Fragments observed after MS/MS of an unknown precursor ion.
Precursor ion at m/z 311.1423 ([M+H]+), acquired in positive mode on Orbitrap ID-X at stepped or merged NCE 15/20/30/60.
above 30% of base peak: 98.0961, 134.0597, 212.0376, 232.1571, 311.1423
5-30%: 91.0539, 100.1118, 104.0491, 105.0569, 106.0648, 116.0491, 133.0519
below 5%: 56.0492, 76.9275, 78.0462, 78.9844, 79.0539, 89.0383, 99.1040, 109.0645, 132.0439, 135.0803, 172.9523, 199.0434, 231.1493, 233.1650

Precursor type [M+H]+; M(neutral) = 311.1423 - 1.0073 = 310.1350 Da.
5 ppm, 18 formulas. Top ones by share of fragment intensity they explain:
C15H22N2O3S -0.3 ppm, 99%
C13H16F2N6O -1.1 ppm, 81%
C16H15FN6 +2.6 ppm, 37%
C15H20ClFN4 -3.3 ppm, 81%
Result: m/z 232.1571 explained (C14H20N2O+, C15H22N2O3S); not explained (C13H16F2N6O).
We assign C15H22N2O3S, which fits the MS/MS peaks best (-0.3 ppm; RDBE = 6).
Main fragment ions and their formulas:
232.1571 C14H20N2O+, loss of CH3O2S
212.0376 C9H10NO3S+, loss of C6H13N
134.0597 C8H8NO+, loss of C7H15NO2S
106.0648 C7H8N+, loss of C8H15NO3S
98.0961 C6H12N+, loss of C9H11NO3S
Spectrum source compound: CC1CCN(C(=O)c2ccccc2N(C)S(C)(=O)=O)CC1, C15H22N2O3S.
